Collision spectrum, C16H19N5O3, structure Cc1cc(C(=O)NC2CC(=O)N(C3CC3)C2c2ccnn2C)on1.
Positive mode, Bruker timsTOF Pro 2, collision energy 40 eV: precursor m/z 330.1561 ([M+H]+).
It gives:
{"ions": [[82.029,100],[83.061,15],[94.066,16],[95.061,14],[110.024,79],[119.061,43],[121.077,38],[122.061,14],[123.056,17],[136.088,24],[147.056,22],[148.088,16],[162.068,81],[164.083,17],[165.066,35],[176.119,38],[190.062,23],[220.108,15],[245.104,56],[273.099,14]]}
